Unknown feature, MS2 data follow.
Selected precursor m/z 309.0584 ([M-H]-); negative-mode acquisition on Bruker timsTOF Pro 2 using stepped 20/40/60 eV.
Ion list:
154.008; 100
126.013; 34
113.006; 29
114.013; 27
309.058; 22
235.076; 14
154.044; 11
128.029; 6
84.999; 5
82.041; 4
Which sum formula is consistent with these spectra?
C13H15ClN4OS
Identify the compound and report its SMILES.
Cc1cc(C)c(NC(=O)CSc2nnc(C)[nH]2)c(Cl)c1
